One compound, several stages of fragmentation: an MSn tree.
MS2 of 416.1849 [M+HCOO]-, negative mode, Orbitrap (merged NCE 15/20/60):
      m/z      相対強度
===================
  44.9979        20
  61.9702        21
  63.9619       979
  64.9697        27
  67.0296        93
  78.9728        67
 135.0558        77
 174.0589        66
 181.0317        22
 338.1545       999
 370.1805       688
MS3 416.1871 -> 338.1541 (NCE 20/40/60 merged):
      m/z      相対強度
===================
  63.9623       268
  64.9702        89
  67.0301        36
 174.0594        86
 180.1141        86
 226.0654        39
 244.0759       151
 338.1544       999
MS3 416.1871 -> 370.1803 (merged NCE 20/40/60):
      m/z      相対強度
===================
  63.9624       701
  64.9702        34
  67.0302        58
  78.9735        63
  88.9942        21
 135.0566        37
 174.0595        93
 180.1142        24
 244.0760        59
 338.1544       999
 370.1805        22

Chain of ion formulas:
C18H30N3O6S- -(C2H6O3)-> C16H24N3O3S-
C18H30N3O6S- -(CH2O2)-> C17H28N3O4S-
Empirical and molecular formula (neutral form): C17H29N3O4S. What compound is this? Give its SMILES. COC1(CS(=O)(=O)NC2CC(Cn3cccn3)CC2O)CCCCC1.
